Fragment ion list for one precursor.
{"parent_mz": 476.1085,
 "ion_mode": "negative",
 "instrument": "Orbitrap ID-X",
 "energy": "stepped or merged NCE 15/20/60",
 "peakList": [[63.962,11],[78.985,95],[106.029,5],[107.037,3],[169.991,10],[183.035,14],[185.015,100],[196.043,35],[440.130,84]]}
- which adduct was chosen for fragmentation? [M+Cl]-
- MS2 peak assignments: 440.130 C19H26N3O5S2-; 196.043 C9H10NO2S-; 169.991 C6H4NO3S-; 106.029 C6H4NO-; 78.985 CH3O2S-; 63.962 O2S-
- Which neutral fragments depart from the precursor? ClH (hydrogen chloride) to 440.130
- What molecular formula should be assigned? C19H27N3O5S2
- Identify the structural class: Sulfanilides
- Suggested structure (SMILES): CN(CCOc1ccc(NS(C)(=O)=O)cc1)CCc1ccc(NS(C)(=O)=O)cc1
- Annotated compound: Dofetilide
